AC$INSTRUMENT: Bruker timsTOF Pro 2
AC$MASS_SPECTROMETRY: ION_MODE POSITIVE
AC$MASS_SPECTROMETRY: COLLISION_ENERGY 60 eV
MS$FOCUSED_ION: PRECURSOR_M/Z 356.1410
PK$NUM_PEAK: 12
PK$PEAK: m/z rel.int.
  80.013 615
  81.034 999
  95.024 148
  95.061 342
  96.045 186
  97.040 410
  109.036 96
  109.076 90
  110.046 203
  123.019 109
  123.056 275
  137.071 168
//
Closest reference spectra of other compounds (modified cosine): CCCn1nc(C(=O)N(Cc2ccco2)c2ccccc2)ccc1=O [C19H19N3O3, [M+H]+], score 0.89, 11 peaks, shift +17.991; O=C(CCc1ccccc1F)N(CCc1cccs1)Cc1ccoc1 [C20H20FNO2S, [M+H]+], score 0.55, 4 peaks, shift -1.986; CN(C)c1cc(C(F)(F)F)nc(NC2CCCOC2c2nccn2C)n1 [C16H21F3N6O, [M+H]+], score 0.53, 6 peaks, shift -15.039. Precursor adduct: [M+H]+. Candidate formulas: C13H23ClF5NO2 (-0.1 ppm), C13H24Cl2FN5O (-1.3 ppm), C19H18FN3O3 (+1.4 ppm); 72 CHNOPSFCl formulas within 10 ppm. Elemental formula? C19H18FN3O3. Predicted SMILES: c1(=O)ccc(C(=O)N(Cc2ccco2)c2ccccc2F)nn1CCC.
